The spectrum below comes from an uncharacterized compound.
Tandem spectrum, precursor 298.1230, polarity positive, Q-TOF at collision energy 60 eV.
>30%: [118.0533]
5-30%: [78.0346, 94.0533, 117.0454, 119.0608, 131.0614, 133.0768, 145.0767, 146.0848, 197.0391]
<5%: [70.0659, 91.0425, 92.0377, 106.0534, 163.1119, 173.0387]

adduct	[M+H]+
neutral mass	297.1147
precursor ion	C13H20N3O3S+
fragments	197.0391 C8H9N2O2S+, 146.0848 C9H10N2+, 145.0767 C9H9N2+, 133.0768 C8H9N2+, 131.0614 C8H7N2+, 119.0608 C7H7N2+, 118.0533 C7H6N2+, 94.0533 C5H6N2+
diagnostic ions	70.0659 = pyrrolinium (proline/pyrrolidine immonium)
formula	C13H19N3O3S
rdbe	6
groups	amide; aniline nitrogen; pyridine; pyrrolidine
smiles	C(C)C(=O)N1CCC(Nc2ccc(S(C)(=O)=O)cn2)C1
